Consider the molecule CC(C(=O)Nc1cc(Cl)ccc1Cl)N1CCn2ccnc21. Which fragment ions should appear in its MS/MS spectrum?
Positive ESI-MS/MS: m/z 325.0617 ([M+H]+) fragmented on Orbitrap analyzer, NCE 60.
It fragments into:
110.071, 100 / 109.064, 20 / 136.087, 20 / 188.003, 16 / 153.034, 10 / 122.071, 6 / 69.045, 4 / 108.056, 4 / 146.060, 4 / 152.026, 4 / 159.972, 3 / 83.060, 3
